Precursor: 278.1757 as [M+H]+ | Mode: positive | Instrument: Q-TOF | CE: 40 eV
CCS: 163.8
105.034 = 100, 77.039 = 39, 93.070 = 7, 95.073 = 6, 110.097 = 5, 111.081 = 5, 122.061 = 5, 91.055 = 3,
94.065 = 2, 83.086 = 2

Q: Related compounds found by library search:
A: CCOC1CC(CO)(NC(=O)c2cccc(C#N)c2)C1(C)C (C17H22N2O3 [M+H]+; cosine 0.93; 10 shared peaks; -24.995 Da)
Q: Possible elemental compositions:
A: C9H23N7OS (-0.2 ppm), C16H23NO3 (+2.3 ppm), C11H24ClN5O (+5.4 ppm), C14H20FN5 (-6.7 ppm); 9 CHNOPSFCl formulas within 10 ppm
Q: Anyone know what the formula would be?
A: C16H23NO3
Q: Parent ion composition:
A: C16H24NO3+
Q: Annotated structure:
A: CCOC1CC(CO)(NC(=O)c2ccccc2)C1(C)C
